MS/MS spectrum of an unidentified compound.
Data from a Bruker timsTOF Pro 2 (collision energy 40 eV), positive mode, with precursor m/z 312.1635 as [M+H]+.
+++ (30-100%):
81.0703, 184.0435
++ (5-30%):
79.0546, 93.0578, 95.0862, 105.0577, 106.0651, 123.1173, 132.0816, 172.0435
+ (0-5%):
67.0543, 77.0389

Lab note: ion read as [M+H]+, so M = 312.1635 - 1.0073 = 311.1562 Da.
Taking C16H25NO3S from the 23 candidates at 10 ppm (+2.3 ppm error, RDBE 5).
What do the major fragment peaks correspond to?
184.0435 C8H10NO2S+, loss of C8H16O
172.0435 C7H10NO2S+, loss of C9H16O
123.1173 C9H15+, loss of C7H11NO3S
106.0651 C7H8N+, loss of C9H18O3S
105.0577 C7H7N+, loss of C9H19O3S
95.0862 C7H11+, loss of C9H15NO3S
93.0578 C6H7N+, loss of C10H19O3S
81.0703 C6H9+, loss of C10H17NO3S
79.0546 C6H7+, loss of C10H19NO3S
Correct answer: CS(=O)(=O)c1ccc(NCCCC2CCCCC2O)cc1 with formula C16H25NO3S
